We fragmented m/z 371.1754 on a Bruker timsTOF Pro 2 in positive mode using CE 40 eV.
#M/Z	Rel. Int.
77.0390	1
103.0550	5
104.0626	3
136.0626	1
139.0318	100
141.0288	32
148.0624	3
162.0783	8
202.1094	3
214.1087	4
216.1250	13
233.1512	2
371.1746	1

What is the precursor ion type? [M+H]+
What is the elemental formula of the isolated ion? C19H24ClN6+
Assign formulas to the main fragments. 216.1250 C11H14N5+; 214.1087 C11H12N5+; 202.1094 C10H12N5+; 162.0783 C7H8N5+; 139.0318 C8H8Cl+; 103.0550 C8H7+
The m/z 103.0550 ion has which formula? C8H7+
Assign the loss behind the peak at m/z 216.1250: C8H10ClN
Based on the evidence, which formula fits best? C19H23ClN6
How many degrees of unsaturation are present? 11
Elucidated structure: Cc1ccc(CNCC2CCCN(c3nccn4cnnc34)C2)c(Cl)c1
